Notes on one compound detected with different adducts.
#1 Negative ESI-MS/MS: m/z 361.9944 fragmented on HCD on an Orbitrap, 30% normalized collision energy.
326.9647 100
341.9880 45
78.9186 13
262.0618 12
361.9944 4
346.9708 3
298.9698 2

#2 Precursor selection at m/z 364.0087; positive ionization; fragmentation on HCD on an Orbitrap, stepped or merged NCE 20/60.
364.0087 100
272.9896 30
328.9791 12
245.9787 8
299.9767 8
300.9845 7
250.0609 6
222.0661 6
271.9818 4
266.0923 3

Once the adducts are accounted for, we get 363.0017 from 361.9944 as [M-H]-, 363.0014 from 364.0087 as [M+H]+.
{"formula": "C15H11BrFN3O2", "fragments": "from the [M+H]+ precursor, 328.9791 C14H8BrN3O2+; 299.9767 C13H7BrN3O+; 266.0923 C15H12N3O2+; 250.0609 C14H8N3O2+", "smiles": "n1cnc2cc(O)c(OC)cc2c1Nc1ccc(Br)cc1F"}
